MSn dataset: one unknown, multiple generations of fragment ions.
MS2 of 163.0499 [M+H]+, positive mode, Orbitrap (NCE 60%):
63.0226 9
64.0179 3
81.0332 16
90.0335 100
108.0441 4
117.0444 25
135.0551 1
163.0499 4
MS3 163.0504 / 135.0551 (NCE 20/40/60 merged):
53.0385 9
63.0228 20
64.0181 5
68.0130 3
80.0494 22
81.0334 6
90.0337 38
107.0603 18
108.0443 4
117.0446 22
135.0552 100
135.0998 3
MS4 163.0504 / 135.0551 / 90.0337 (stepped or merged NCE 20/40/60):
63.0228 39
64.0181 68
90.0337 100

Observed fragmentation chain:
C8H7N2O2+, minus CO gives C7H7N2O+, minus CH3NO gives C6H4N+
FORMULA: C8H6N2O2
SMILES: O=C(O)c1cccc2cn[nH]c12
NAME: 1H-Indazole-7-carboxylic acid
